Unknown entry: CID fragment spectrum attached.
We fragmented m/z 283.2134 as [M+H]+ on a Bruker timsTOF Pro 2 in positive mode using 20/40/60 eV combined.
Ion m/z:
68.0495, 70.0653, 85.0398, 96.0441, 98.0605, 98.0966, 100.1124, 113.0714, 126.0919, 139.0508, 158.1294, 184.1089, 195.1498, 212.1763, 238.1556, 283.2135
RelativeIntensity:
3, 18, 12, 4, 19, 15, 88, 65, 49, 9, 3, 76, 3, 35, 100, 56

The [M+H]+ assignment implies a neutral mass of 283.2134 - 1.0073 = 282.2061 Da.
Neutral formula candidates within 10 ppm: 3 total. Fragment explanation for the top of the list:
C14H26N4O2 +1.9 ppm, 99%
C11H27FN4O3 -2.1 ppm, 19%
C9H27ClN8 +5.0 ppm, 38%
Of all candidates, C14H26N4O2 explains the product ions best (+1.9 ppm, RDBE 4).
Fragment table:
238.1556 C12H20N3O2+, loss of dimethylamine or ethylamine (C2H7N)
212.1763 C11H22N3O+, loss of C3H5NO
184.1089 C8H14N3O2+, loss of C6H13N
126.0919 C7H12NO+, loss of C7H15N3O
113.0714 C5H9N2O+, loss of C9H18N2O
100.1124 C6H14N+, loss of C8H13N3O2
98.0966 C6H12N+, loss of C8H15N3O2
98.0605 C5H8NO+, loss of C9H19N3O
70.0653 C4H8N+, loss of C10H19N3O2; pyrrolinium (proline/pyrrolidine immonium)
Annotation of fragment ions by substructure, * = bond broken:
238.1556 *C(=O)N1CCC(NC(=O)N(CC)CC(=C)C)C1
212.1763 *N1CCC(NC(=O)N(CC)CC(=C)C)C1
184.1089 *C(=O)NC1CCN(C(=O)NCC)C1
126.0919 *C(=O)N(CC)CC(=C)C
Best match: N-ethyl-3-{[ethyl(2-methylprop-2-en-1-yl)carbamoyl]amino}pyrrolidine-1-carboxamide (C14H26N4O2), SMILES C=C(C)CN(CC)C(=O)NC1CCN(C(=O)NCC)C1
